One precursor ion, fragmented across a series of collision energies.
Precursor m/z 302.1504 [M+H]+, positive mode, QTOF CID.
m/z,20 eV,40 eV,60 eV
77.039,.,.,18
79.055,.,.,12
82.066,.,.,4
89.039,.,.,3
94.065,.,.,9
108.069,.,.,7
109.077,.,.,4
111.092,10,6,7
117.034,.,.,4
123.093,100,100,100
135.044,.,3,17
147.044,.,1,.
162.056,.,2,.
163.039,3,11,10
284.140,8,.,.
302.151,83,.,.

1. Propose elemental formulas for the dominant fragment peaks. 163.039 C9H7O3+, 135.044 C8H7O2+, 123.093 C7H11N2+, 79.055 C6H7+, 77.039 C6H5+
2. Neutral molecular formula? C16H19N3O3
3. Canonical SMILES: c1cc(C(=O)NCc2c(C)nn(C)c2C)cc(C(=O)O)c1C
4. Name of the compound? 2-methyl-5-{[(1,3,5-trimethyl-1H-pyrazol-4-yl)methyl]carbamoyl}benzoic acid
